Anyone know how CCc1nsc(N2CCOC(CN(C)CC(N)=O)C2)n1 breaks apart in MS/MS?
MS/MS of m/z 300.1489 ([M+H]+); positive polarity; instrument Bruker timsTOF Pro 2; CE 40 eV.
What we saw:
++ [5-30%]: 98.060. +++ [>30%]: 212.085	210.070	156.059	127.087	101.071	101.017	84.081.
Collision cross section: 161.7
